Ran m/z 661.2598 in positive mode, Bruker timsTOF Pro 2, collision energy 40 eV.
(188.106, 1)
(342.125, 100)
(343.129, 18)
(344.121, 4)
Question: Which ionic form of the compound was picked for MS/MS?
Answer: [2M+Na]+
Question: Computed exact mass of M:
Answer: 319.1354
Question: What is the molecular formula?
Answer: C16H21N3O2S
Question: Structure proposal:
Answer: Cc1csc(CNC(=O)NC(C)CCc2ccc(O)cc2)n1
